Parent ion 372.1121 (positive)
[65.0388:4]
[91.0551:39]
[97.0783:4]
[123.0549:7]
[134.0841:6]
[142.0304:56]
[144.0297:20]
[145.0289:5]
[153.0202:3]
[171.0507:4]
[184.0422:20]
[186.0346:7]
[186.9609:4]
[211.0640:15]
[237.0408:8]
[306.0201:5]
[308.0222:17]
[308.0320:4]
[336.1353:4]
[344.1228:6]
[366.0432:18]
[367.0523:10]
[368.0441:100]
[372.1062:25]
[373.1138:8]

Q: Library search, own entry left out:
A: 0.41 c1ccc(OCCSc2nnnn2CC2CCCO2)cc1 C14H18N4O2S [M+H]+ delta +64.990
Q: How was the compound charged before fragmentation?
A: [M+H]+
Q: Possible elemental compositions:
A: C19H18ClN3O3 (+3.1 ppm), C11H19F2N5O5S (-7.2 ppm), C9H13F4N9O3 (-7.9 ppm), C16H18FNO8 (+8.6 ppm); 113 CHNOPSFCl formulas within 10 ppm
Q: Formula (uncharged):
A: C19H18ClN3O3
Q: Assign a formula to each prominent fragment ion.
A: 211.0640 C10H12ClN2O+, 145.0289 C9H5O2+, 142.0304 C9H4NO+, 134.0841 C8H10N2+, 91.0551 C7H7+
Q: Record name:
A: N-{4-[(1-benzyl-2,5-dioxopyrrolidin-3-yl)amino]-2-chlorophenyl}acetamide
Q: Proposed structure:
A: CC(=O)Nc1ccc(NC2CC(=O)N(Cc3ccccc3)C2=O)cc1Cl
Q: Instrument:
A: Bruker timsTOF Pro 2
Q: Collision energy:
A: 20/40/60 eV combined
Q: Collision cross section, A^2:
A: 181.5
